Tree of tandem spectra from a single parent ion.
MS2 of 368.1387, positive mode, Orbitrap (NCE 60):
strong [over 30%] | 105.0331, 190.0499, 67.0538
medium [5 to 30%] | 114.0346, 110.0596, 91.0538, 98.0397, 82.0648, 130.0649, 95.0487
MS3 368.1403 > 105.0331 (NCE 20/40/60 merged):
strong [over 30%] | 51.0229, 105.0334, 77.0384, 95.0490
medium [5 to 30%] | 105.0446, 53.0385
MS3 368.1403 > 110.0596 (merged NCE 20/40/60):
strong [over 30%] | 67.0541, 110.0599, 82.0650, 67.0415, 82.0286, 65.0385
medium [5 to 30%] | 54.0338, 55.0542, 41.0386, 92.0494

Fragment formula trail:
C20H19FN3O3+ -(C13H14FN3O2)-> C7H5O+
C20H19FN3O3+ -(C14H11FN2O2)-> C6H8NO+
adduct: [M+H]+
formula: C20H18FN3O3
smiles: O=C(c1cc(-c2ccccc2)on1)N1CCC(COc2ccc(F)cn2)C1
name: 5-fluoro-2-{[1-(5-phenyl-1,2-oxazole-3-carbonyl)pyrrolidin-3-yl]methoxy}pyridine
